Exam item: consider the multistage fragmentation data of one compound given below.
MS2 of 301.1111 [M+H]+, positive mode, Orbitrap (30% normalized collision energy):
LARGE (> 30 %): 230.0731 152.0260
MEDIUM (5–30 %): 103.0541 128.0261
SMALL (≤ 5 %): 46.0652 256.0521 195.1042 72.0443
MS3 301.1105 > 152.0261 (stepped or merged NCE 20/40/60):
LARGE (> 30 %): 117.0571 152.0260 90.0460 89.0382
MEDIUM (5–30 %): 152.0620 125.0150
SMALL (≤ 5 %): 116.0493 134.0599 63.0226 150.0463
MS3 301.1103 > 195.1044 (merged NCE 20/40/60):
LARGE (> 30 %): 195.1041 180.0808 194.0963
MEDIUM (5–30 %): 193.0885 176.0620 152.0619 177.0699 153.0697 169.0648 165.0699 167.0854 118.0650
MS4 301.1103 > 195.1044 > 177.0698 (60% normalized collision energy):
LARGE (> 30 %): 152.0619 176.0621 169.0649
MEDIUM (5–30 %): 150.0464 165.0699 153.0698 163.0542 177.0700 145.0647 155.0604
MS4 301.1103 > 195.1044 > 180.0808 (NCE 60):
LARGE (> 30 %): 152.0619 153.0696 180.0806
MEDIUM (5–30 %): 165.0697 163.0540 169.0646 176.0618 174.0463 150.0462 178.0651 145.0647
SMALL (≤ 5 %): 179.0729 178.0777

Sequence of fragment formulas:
C17H18ClN2O+ -(C9H11NO)-> C8H7ClN+
C17H18ClN2O+ -(C3H5ClNO)-> C14H13N+ -(H4N)-> C14H9+
C17H18ClN2O+ -(C3H5ClNO)-> C14H13N+ -(CH3)-> C13H10N+
FORMULA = C17H17ClN2O
SMILES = CCN=C1Nc2ccc(Cl)cc2C(C)(c2ccccc2)O1
NAME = 6-chloro-N-ethyl-4-methyl-4-phenyl-3,1-benzoxazin-2-amine
